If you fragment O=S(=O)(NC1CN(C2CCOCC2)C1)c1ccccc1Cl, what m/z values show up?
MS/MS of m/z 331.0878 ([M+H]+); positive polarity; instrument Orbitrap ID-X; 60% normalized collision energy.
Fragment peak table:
large (30-100%): 67.0539 [C5H7+],70.0648 [C4H8N+]
medium (5-30%): 42.0337 [C2H4N+],43.0177 [C2H3O+],55.0540 [C4H7+],56.0492 [C3H6N+],57.0696 [C4H9+],83.0488 [C5H7O+],83.0601 [C4H7N2+],84.0805 [C5H10N+],85.0645 [C5H9O+],94.0648 [C6H8N+],96.0804 [C6H10N+],114.0911 [C6H12NO+],139.0056,174.9616 [C6H4ClO2S+]
